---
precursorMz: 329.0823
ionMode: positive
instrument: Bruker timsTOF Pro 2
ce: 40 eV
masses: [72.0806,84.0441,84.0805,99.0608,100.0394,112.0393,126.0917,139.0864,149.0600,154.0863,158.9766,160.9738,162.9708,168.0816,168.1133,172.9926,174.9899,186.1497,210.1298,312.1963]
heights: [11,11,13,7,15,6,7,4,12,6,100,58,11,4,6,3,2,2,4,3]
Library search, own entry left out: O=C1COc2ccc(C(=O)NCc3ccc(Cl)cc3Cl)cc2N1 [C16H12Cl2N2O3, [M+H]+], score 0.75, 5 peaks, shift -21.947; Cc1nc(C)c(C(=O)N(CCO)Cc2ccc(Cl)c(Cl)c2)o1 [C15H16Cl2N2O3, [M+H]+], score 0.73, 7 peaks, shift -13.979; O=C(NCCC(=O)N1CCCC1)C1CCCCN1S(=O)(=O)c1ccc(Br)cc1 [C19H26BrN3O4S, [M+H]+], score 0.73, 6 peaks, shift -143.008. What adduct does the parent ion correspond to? [M+H]+. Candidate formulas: C9H15F3N6S2 (-0.4 ppm), C15H18Cl2N2O2 (+1.5 ppm), C13H14ClF5N2 (-4.7 ppm), C10H12N6O7 (-5.3 ppm); 95 CHNOPSFCl formulas within 10 ppm. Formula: C15H18Cl2N2O2. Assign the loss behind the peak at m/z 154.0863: C7H7Cl2N. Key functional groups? amide; lactam; benzene ring; aryl chloride. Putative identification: N-[2-(2,6-dichlorophenyl)-2-methylpropyl]-5-oxopyrrolidine-3-carboxamide. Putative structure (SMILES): CC(C)(CNC(=O)C1CNC(=O)C1)c1c(Cl)cccc1Cl.
